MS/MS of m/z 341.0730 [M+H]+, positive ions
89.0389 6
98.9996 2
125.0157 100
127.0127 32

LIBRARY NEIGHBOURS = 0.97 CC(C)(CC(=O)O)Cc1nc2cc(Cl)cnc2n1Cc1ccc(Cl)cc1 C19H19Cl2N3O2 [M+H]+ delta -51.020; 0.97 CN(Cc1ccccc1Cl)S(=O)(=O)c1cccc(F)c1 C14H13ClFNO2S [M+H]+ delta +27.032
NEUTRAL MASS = 340.0648
FORMULA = C15H17ClN2O3S
SMILES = CS(=O)(=O)Cc1noc(C2(c3ccc(Cl)cc3)CCCC2)n1
INSTRUMENT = Bruker timsTOF Pro 2
COLLISION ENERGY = 60 eV
CCS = 174.7
